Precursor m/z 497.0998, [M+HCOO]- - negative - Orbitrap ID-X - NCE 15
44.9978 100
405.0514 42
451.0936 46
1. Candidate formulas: C16H27Cl2FO9 (0.0 ppm), C21H19F3N2O4S (-0.4 ppm), C13H19Cl2FN10O3 (+2.9 ppm), C15H24ClF3N2O6S (+4.5 ppm); 186 CHNOPSFCl formulas within 5 ppm
2. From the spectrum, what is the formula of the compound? C21H19F3N2O4S
3. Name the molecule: Rovazolac
4. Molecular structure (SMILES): CCOC(=O)Cn1nc(C(F)(F)F)cc1-c1ccc(-c2cccc(S(C)(=O)=O)c2)cc1
